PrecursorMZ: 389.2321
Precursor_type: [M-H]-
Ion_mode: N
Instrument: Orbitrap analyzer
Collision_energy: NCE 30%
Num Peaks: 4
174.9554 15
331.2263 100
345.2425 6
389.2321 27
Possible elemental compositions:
C18H34F4O4 (+0.1 ppm), C16H31FN6O4 (+0.8 ppm), C23H34O5 (-3.2 ppm); 20 CHNOPSFCl formulas within 5 ppm
MolecularFormula:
C23H34O5
Determine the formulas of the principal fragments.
345.2425 C22H33O3-; 331.2263 C21H31O3-
What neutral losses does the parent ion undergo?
CO2 (carbon dioxide) to 345.2425
Unsaturation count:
7
What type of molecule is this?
Phenoxyacetic acid derivatives
Assigned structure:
CCCCCC(O)CCC1C(O)CC2Cc3c(cccc3OCC(=O)O)CC21
Molecule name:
Treprostinil
